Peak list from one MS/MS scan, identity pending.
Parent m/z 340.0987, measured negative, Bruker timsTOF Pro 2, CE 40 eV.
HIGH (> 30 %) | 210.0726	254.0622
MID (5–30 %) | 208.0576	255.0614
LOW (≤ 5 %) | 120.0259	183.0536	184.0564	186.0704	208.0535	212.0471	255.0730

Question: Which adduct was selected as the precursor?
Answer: [M-H]-
Question: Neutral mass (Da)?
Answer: 341.1063
Question: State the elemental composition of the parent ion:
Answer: C19H15FNO4-
Question: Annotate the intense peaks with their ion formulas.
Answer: 254.0622 C15H9FNO2-, 210.0726 C14H9FN-, 208.0576 C14H7FN-
Question: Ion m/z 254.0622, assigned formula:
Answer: C15H9FNO2-
Question: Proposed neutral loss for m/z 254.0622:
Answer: C4H6O2
Question: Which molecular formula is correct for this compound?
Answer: C19H16FNO4
Question: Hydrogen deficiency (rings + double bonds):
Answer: 12
Question: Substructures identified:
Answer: carboxylic acid; nitrile; benzene ring; aryl fluoride
Question: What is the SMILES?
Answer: CC(C)(Oc1cc2c(cc1-c1cc(F)cc(C#N)c1)CCO2)C(=O)O
